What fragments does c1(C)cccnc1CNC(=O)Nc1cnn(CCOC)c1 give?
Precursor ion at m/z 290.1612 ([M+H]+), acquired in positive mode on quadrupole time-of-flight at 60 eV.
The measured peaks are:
m/z 106.066 / 999 "C7H8N+", 79.055 / 297, 77.039 / 275 "C6H5+", 78.035 / 62 "C5H4N+", 65.039 / 25.
Ion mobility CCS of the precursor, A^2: 171.8
